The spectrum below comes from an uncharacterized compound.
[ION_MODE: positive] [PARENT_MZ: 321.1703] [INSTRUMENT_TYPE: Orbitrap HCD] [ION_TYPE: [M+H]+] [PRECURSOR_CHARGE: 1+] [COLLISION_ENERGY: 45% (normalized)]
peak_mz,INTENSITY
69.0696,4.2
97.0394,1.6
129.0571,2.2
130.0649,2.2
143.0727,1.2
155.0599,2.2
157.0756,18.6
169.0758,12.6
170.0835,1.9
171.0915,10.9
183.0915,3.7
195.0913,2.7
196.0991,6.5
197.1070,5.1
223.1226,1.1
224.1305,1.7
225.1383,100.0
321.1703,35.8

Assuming [M+H]+, subtracting the adduct gives 321.1703 - 1.0073 = 320.1630 Da for the neutral.
Formula: C19H20N4O, -2.1 ppm, RDBE 12 (one of 15 candidates at 5 ppm).
Top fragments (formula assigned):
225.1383 C15H17N2+, loss of C4H4N2O
197.1070 C13H13N2+, loss of C6H8N2O
196.0991 C13H12N2+, loss of C6H9N2O
171.0915 C11H11N2+, loss of C8H10N2O
169.0758 C11H9N2+, loss of C8H12N2O
157.0756 C10H9N2+, loss of C9H12N2O
69.0696 C5H9+, loss of C14H12N4O
Candidate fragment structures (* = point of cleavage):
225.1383 *CC1CCN(c2ccnc3ccccc23)CC1
197.1070 *CCN(CC*)c1ccnc2ccccc12
196.0991 *CCN(CC*)c1ccnc2ccccc12
The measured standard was 4-{4-[(pyrazin-2-yloxy)methyl]piperidin-1-yl}quinoline (C19H20N4O), SMILES c1ccc2c(N3CCC(COc4cnccn4)CC3)ccnc2c1.
